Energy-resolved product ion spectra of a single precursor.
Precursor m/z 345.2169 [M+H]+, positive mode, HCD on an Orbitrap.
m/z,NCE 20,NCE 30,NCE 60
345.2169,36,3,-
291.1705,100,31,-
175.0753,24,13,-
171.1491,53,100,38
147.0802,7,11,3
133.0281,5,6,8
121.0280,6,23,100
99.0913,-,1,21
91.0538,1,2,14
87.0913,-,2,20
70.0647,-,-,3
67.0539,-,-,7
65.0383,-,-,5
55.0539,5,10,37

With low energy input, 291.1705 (C16H23N2O3+) is the prominent product ion; with high energy input, 121.0280 (C7H5O2+) is.
Q: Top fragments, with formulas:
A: 291.1705 C16H23N2O3+; 175.0753 C11H11O2+; 171.1491 C9H19N2O+; 147.0802 C10H11O+; 121.0280 C7H5O2+; 99.0913 C5H11N2+; 91.0538 C7H7+; 87.0913 C4H11N2+
Q: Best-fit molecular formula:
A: C20H28N2O3
Q: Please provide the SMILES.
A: O=C(c1ccccc1OCC1CC1)N1CCN(C2CCOCC2)CC1
